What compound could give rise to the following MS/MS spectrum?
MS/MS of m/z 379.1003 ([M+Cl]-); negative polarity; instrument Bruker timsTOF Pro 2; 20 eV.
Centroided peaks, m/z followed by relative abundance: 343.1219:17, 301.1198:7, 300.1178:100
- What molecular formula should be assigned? C17H20N4O2S
- Molecule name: N3-[3-(4-methyl-1,3-thiazol-2-yl)phenyl]piperidine-1,3-dicarboxamide
- What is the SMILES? Cc1csc(-c2cccc(NC(=O)C3CCCN(C(N)=O)C3)c2)n1
